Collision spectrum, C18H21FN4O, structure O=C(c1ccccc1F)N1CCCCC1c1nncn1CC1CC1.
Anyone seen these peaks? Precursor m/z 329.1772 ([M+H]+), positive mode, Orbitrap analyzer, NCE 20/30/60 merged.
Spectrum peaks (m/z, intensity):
123.0236 100 C7H4FO+
275.1304 60 C14H16FN4O+
329.1767 42 C18H22FN4O+
55.0539 13 C4H7+
206.0974 11 C12H13FNO+
246.1037 10
136.0866 8 C7H10N3+
124.0865 6 C6H10N3+
84.0804 4 C5H10N+
109.0443 3 C7H6F+
70.0648 3 C4H8N+
